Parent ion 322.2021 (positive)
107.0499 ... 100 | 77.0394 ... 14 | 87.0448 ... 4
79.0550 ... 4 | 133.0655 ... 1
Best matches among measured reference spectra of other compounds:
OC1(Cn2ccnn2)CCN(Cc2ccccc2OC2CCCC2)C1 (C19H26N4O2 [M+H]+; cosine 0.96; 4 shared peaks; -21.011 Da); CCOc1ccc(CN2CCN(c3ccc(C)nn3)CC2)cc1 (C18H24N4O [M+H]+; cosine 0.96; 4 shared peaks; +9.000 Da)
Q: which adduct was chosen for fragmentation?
[M+H]+
What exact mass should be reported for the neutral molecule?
321.1940
Which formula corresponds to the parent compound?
C18H27NO4
Fragment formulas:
107.0499 C7H7O+, 87.0448 C4H7O2+, 79.0550 C6H7+, 77.0394 C6H5+
Best-matching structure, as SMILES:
CC(CCc1ccc(OC(C)C)cc1)NC(=O)C1COCCO1
Instrument:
Bruker timsTOF Pro 2
Collision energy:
60 eV
CCS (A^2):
175.1
